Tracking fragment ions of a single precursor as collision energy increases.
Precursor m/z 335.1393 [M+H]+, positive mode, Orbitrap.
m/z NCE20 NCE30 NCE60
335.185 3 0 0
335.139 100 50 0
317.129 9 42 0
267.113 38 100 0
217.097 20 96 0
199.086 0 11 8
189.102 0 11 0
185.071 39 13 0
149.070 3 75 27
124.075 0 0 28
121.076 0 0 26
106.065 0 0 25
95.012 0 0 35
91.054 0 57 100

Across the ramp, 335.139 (C20H19N2O3+) is the base peak at the low end and 91.054 (C7H7+) at the high end.
- What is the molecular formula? C20H18N2O3
- Resolved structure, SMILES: Cc1ccc(NC(=O)c2ccco2)cc1NC(=O)Cc1ccccc1
